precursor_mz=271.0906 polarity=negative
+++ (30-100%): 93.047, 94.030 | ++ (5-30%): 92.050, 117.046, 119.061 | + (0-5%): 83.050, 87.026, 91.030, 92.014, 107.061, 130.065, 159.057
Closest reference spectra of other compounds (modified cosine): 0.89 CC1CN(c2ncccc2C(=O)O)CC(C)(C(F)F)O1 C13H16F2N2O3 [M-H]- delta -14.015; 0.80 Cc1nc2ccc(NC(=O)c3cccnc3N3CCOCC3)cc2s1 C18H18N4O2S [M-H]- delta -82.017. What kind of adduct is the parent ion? [M-H]-. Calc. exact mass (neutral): 272.0972. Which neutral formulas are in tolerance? C12H14F2N2O3 (+2.3 ppm), C9H19Cl2FN4 (+2.9 ppm), C15H13FN2O2 (+6.5 ppm), C8H21N2O4PS (+7.0 ppm), C14H21ClOS (-8.4 ppm); 28 CHNOPSFCl formulas within 10 ppm. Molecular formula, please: C12H14F2N2O3. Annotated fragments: 119.061 C7H7N2-, 117.046 C7H5N2-, 94.030 C5H4NO-, 87.026 C4H4FO-. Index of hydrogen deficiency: 6. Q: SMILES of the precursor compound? CC1(C(F)F)CN(c2ncccc2C(=O)O)CCO1. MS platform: Bruker timsTOF Pro 2. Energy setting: 60 eV. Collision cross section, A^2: 157.0.
